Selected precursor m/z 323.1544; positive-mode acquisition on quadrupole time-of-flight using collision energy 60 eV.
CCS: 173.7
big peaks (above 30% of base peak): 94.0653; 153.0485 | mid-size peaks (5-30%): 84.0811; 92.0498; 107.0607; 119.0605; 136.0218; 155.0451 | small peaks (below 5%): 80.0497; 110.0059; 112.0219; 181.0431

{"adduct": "[M+H]+", "formula": "C15H22N4O2S", "smiles": "CNC(=O)C1CCCCN1C(=O)CSc1nc(C)cc(C)n1"}
